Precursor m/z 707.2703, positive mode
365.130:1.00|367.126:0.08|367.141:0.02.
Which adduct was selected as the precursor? [2M+Na]+. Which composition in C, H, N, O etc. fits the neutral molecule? C19H22N2O2S. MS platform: Bruker timsTOF Pro 2. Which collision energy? 60 eV. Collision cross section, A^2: 254.7.
